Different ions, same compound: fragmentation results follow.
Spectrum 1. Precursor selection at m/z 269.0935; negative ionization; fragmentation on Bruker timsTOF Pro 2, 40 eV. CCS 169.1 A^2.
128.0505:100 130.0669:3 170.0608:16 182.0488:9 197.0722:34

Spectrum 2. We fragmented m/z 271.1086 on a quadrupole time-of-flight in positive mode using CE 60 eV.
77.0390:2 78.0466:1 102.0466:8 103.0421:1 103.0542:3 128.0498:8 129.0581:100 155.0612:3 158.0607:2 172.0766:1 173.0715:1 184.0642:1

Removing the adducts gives 270.1008 from 269.0935 as [M-H]-, 270.1013 from 271.1086 as [M+H]+.
formula: C15H14N2O3
fragments: from the [M-H]- precursor, 197.0722 C12H9N2O-, 182.0488 C11H6N2O-, 128.0505 C9H6N-
smiles: O=C(NC1(C(=O)O)CCC1)c1ccc2ncccc2c1
